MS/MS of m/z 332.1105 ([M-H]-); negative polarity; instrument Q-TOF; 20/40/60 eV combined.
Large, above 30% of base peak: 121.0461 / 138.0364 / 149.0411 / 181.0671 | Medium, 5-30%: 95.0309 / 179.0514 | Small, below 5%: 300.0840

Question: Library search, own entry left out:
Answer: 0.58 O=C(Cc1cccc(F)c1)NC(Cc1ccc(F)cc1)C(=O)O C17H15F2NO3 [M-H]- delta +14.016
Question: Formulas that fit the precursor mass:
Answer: C18H17F2NO3 (+0.4 ppm), C8H15F4N7O3 (+1.6 ppm), C9H20FN3O9 (-1.7 ppm), C10H25Cl2N5OS (+6.3 ppm), C10H18F3N3O6 (+9.0 ppm); 62 CHNOPSFCl formulas within 10 ppm
Question: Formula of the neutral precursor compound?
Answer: C18H17F2NO3
Question: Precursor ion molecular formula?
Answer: C18H16F2NO3-
Question: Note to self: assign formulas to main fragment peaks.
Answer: 149.0411 C9H6FO-; 138.0364 C7H5FNO-; 121.0461 C8H6F-
Question: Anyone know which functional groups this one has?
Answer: ester; amide; methoxy; benzene ring; aryl fluoride
Question: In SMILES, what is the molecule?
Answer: COC(=O)C(CNC(=O)c1ccc(F)cc1)Cc1ccc(F)cc1
